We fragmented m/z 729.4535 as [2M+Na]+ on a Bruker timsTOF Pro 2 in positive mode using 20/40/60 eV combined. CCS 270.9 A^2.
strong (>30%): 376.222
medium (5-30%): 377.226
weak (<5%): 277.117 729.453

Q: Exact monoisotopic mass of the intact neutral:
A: 353.2315
Q: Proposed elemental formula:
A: C18H31N3O4
Q: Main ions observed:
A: 376.222 C18H31N3NaO4+
